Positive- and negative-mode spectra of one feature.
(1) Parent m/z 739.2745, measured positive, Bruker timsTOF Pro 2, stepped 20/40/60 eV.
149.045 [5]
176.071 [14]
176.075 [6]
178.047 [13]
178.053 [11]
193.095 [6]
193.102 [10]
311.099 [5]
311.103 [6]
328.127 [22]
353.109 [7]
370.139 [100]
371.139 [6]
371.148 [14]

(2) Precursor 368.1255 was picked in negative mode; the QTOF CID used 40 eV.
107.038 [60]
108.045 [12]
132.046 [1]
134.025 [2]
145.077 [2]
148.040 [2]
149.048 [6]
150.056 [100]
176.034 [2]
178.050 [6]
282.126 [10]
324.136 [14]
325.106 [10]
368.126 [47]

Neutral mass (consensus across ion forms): 369.1336 from 739.2745 as [2M+H]+; 369.1328 from 368.1255 as [M-H]-
FORMULA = C19H19N3O5
FRAGMENTS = from the [2M+H]+ precursor, 370.139 C19H20N3O5+, 328.127 C17H18N3O4+, 311.103 C17H15N2O4+, 176.071 C10H10NO2+
SMILES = O=C(NCc1cccc(N2CCOC2=O)c1)c1cc(NC(C)=O)ccc1O
